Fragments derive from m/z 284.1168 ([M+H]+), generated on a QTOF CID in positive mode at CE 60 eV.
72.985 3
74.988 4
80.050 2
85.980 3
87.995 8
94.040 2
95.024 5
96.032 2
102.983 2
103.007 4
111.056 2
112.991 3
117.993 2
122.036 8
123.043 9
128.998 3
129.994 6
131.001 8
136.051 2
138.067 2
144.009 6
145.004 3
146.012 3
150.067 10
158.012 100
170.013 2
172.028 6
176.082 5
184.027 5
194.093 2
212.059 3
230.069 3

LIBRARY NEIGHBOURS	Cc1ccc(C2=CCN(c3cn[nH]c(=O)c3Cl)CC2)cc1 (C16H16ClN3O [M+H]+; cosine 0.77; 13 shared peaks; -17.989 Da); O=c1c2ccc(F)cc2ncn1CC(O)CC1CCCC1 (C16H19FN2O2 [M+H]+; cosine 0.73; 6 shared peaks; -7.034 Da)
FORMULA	C13H18ClN3O2
FRAGMENTS	184.027 C7H7ClN3O+, 176.082 C9H10N3O+, 172.028 C6H7ClN3O+, 158.012 C5H5ClN3O+, 131.001 C4H4ClN2O+, 129.994 C4H3ClN2O+, 122.036 C5H4N3O+, 95.024 C4H3N2O+
RDBE	6
SMILES	O=c1[nH]ncc(N2CCC(OCC3CC3)CC2)c1Cl
